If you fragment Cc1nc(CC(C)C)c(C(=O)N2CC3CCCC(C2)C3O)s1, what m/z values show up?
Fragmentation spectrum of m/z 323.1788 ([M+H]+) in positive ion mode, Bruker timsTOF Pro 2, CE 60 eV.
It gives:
77.039 77 C6H5+, 79.054 92 C6H7+, 81.070 30 C6H9+, 85.011 13, 91.055 30 C7H7+
95.086 37 C7H11+, 96.082 21 C6H10N+, 97.011 21 C5H5S+, 107.085 15 C8H11+, 112.022 17 C5H6NS+
113.030 100 C5H7NS+, 113.042 19, 123.027 14 C7H7S+, 124.112 45 C8H14N+, 140.107 76 C8H14NO+
154.069 20 C8H12NS+, 156.084 79 C8H14NS+, 164.053 24 C9H10NS+, 182.064 22 C9H12NOS+, 323.177 15 C17H27N2O2S+
CCS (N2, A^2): 179.1
